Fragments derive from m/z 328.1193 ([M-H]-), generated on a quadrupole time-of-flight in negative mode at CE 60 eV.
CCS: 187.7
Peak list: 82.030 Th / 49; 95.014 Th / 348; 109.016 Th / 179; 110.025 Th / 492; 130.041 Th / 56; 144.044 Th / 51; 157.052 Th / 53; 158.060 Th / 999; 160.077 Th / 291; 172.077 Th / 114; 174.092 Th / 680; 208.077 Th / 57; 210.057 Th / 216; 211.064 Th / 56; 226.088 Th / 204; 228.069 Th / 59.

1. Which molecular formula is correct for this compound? C18H19NO5
2. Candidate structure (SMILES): COc1ccc2c(c1)CC(C)N(C(=O)c1ccc(C(=O)O)o1)C2C
